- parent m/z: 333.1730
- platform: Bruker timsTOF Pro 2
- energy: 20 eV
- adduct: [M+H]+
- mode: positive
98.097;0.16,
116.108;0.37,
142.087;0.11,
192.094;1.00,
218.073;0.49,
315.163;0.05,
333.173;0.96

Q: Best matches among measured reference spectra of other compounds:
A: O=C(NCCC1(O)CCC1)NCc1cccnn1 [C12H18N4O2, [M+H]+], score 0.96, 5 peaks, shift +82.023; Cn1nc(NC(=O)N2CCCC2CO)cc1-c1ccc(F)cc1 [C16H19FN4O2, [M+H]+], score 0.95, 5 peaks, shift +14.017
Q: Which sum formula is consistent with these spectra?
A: C17H21FN4O2
Q: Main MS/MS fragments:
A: 315.163 C17H20FN4O+; 218.073 C11H9FN3O+; 192.094 C10H11FN3+; 142.087 C7H12NO2+; 116.108 C6H14NO+; 98.097 C6H12N+
Q: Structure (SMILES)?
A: c1(-c2ccc(F)cc2)cc(NC(=O)N2CCCC2C(C)O)nn1C
Q: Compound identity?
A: (2S)-N-[5-(4-fluorophenyl)-1-methyl-1H-pyrazol-3-yl]-2-(1-hydroxyethyl)pyrrolidine-1-carboxamide
